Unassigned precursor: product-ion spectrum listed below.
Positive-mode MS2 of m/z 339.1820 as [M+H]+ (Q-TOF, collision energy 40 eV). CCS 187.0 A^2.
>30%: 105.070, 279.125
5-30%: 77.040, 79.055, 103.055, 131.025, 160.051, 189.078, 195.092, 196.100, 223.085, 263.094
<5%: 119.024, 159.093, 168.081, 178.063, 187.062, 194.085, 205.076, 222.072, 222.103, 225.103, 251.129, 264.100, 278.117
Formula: C19H22N4O2
Smiles: Cc1noc(-c2ccnc(NCc3cccc(COC(C)C)c3)c2)n1
